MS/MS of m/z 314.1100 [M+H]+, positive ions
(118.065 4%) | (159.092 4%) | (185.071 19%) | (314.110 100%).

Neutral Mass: 313.1027
Candidate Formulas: C17H13F2N3O (+0.2 ppm), C9H15ClF3N7 (-0.7 ppm), C12H19N5OS2 (-1.2 ppm); 23 CHNOPSFCl formulas within 5 ppm
Formula: C17H13F2N3O
Fragments: 185.071 C11H9N2O+; 159.092 C10H11N2+
Smiles: Cc1c(C(=O)Nc2cc(F)cc(F)c2)cnn1-c1ccccc1
Name: N-(3,5-difluorophenyl)-5-methyl-1-phenyl-1H-pyrazole-4-carboxamide
Instrument: Orbitrap ID-X
Collision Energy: 20% (normalized)
